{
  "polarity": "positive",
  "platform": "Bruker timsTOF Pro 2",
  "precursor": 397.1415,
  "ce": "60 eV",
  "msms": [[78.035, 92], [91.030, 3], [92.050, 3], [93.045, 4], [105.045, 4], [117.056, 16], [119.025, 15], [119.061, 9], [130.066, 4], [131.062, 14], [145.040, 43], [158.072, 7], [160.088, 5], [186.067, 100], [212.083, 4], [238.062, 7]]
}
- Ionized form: [M+H]+
- Formula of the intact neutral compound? C22H16N6O2
- Functional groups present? amide; nitrile; benzene ring; pyridine; pyrazole
- Please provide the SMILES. Cc1c(C(=O)Nc2ccc(Oc3cccc(C#N)c3)nc2)cnn1-c1ccccn1
